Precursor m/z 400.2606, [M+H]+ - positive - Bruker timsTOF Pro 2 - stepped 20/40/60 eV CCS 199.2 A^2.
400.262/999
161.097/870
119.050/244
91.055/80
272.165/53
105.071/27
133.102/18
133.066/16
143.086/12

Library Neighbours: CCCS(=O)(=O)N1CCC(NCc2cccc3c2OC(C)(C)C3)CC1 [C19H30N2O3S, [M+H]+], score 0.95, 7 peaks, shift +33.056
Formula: C23H33N3O3
Smiles: CC1(C)Cc2cccc(CN3CCC(C(=O)N4CCC(C(N)=O)CC4)CC3)c2O1
